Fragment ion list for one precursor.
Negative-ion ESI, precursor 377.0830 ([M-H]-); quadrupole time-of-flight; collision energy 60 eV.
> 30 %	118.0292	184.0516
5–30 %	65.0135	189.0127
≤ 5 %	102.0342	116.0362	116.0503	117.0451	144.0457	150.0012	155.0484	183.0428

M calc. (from [M-H]-): 377.0830 + 1.0073 = 378.0903 Da
10 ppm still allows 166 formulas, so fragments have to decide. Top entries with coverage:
C13H17F2N4O5P -0.5 ppm, 100%
C12H13F3N6O5 +0.9 ppm, 100%
C18H14N6O2S +1.0 ppm, 100%
C13H17F3N6S2 -1.4 ppm, 100%
C14H19FN2O7S +1.5 ppm, 100%
Fragment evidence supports C18H14N6O2S and C12H13F3N6O5 equally; accepted formula C18H14N6O2S at +1.0 ppm with RDBE 15.
Observed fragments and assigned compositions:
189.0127 C9H5N2OS-, loss of C9H8N4O
118.0292 C7H4NO-, loss of C11H9N5OS
Hence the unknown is s1nc(-c2ccc(OC)cc2)nc1NC(=O)c1ccccc1-n1ccnn1, corresponding to C18H14N6O2S.
